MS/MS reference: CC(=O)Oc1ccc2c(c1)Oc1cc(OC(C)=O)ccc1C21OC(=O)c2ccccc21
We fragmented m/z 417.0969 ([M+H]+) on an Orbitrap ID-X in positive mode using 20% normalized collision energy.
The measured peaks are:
Major: [333.0759 [C20H13O5+]	375.0863 [C22H15O6+]]
Moderate: [417.0973 [C24H17O7+]]
Minor: [119.0850]
